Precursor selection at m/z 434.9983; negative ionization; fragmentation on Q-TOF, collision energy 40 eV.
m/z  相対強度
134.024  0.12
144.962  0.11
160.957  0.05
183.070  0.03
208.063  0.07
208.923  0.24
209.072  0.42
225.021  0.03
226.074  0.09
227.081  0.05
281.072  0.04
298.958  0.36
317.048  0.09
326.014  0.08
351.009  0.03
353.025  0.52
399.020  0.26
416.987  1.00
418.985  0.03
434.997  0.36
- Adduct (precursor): [M-H]-
- Formula: C19H14Cl2N2O4S
- Structure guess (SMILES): c1cccc(NC(=O)c2cccc(NS(=O)(=O)c3ccc(Cl)c(Cl)c3)c2)c1O
